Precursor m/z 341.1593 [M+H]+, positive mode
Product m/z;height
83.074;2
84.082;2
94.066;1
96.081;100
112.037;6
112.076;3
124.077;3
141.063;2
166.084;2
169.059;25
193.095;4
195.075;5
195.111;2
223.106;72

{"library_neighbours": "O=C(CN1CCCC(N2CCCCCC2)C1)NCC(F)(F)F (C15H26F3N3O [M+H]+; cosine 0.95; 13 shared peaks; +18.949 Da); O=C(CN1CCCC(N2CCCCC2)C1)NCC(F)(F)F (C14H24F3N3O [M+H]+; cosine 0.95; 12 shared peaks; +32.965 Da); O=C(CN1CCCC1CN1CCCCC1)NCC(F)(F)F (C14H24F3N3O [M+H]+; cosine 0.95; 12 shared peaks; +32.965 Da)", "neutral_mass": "340.1511", "candidate_formulas": "C11H25FN6OS2 (+1.5 ppm), C16H19F3N4O (+2.7 ppm), C18H25FO3S (+3.5 ppm); 49 CHNOPSFCl formulas within 10 ppm", "formula": "C16H19F3N4O", "fragments": "223.106 C9H14F3N2O+; 195.075 C7H10F3N2O+; 193.095 C8H12F3N2+; 169.059 C5H8F3N2O+; 112.076 C6H10NO+; 112.037 C3H5F3N+; 96.081 C6H10N+", "rdbe": "8", "groups": "amide; tertiary amine; benzene ring; pyrrolidine; imidazole; trifluoromethyl", "smiles": "O=C(CN1CCCC1Cn1cnc2ccccc21)NCC(F)(F)F", "instrument": "Bruker timsTOF Pro 2", "collision_energy": "40 eV", "ccs": "174.8"}
